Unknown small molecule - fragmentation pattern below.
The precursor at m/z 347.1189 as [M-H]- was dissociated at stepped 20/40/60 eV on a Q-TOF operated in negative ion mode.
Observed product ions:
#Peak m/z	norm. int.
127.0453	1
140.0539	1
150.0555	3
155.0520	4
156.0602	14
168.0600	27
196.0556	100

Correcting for [M-H]-, the parent compound comes out at 347.1189 + 1.0073 = 348.1262 Da.
10 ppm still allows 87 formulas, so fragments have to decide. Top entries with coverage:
C16H18ClFN6 -1.1 ppm, 100%
C16H20N4O3S +1.6 ppm, 100%
C11H15F3N8O2 -2.4 ppm, 100%
Same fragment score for C16H20N4O3S and C16H18ClFN6; reported formula C16H20N4O3S (error +1.6 ppm, RDBE 9).
Assigned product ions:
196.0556 C8H10N3OS-, loss of C8H9NO2
168.0600 C7H10N3S-, loss of C9H9NO3
156.0602 C6H10N3S-, loss of C10H9NO3
150.0555 C8H8NO2-, loss of C8H11N3OS
Fragment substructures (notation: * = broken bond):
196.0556 *C(=O)CSc1n[nH]c(C(C)(C)C)n1
168.0600 *CSc1n[nH]c(C(C)(C)C)n1
156.0602 *Sc1n[nH]c(C(C)(C)C)n1
150.0555 *NC(=O)c1ccc(OC)cc1
Compound: COc1ccc(C(=O)NC(=O)CSc2n[nH]c(C(C)(C)C)n2)cc1; Formula: C16H20N4O3S
